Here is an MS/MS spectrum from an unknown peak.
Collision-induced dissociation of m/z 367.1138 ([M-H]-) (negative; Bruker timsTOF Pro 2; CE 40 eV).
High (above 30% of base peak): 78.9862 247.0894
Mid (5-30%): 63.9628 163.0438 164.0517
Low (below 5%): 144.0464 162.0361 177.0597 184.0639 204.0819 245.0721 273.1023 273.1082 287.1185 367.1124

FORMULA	C17H21FN2O4S
SMILES	N(C(=O)c1cc2c(cc1F)NC(=O)CC2)(C(C)CS(C)(=O)=O)C1CC1
